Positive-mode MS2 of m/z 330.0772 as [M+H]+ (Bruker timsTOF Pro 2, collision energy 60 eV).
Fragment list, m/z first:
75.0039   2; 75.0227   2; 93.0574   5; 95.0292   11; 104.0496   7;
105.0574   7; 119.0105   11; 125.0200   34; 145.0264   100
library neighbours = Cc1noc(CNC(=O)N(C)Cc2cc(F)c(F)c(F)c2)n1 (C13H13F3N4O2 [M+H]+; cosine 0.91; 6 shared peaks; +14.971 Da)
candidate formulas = C15H14F3NO2S (+0.6 ppm), C9H16FN3O7S (+1.9 ppm), C11H21FNO3PS2 (+4.5 ppm), C12H22Cl2NO3P (-4.6 ppm); 79 CHNOPSFCl formulas within 10 ppm
formula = C15H14F3NO2S
fragments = 145.0264 C7H4F3+, 125.0200 C7H3F2+, 105.0574 C7H7N+, 104.0496 C7H6N+, 95.0292 C6H4F+
smiles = Cc1ccc(NCc2cc(F)c(F)c(F)c2)cc1S(C)(=O)=O
